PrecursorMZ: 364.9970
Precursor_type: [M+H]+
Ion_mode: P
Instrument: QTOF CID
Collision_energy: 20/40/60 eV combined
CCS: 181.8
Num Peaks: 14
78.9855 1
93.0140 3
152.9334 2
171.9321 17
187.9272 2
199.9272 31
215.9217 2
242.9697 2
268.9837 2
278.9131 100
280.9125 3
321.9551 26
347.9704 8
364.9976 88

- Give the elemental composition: C12H14BrFN2O3S
- Please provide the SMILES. CS(=O)(=O)c1cc(Br)cc(C(=O)N2CCNCC2)c1F
